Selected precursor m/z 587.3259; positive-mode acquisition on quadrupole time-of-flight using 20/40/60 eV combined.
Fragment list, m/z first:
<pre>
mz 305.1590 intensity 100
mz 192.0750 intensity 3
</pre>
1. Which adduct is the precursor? [2M+Na]+
2. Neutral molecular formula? C13H22N4O3
3. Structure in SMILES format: COCCn1ccc(NC(=O)C2CC(OC)CN2C)n1
